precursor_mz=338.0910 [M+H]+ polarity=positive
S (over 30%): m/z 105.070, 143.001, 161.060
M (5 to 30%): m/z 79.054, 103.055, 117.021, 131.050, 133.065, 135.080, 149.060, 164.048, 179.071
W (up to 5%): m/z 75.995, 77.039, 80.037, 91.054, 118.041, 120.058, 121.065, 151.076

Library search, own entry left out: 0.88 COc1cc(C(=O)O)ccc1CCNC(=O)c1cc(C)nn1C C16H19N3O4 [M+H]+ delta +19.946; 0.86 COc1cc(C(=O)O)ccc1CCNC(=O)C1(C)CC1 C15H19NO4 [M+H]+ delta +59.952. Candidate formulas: C12H17ClFN3O5 (-1.0 ppm), C15H16ClN3O4 (+2.3 ppm), C13H21ClNO5P (-2.6 ppm), C19H10F3N3 (+3.1 ppm), C8H12F5N5O4 (+8.2 ppm); 85 CHNOPSFCl formulas within 10 ppm. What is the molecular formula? C15H16ClN3O4. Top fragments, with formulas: 179.071 C10H11O3+; 161.060 C10H9O2+; 143.001 C5H4ClN2O+; 105.070 C8H9+; 103.055 C8H7+. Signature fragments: 77.039 = phenyl. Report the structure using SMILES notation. COc1cc(C(=O)O)ccc1CCNC(=O)c1c(Cl)cnn1C. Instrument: Bruker timsTOF Pro 2. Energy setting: 40 eV. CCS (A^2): 169.6.
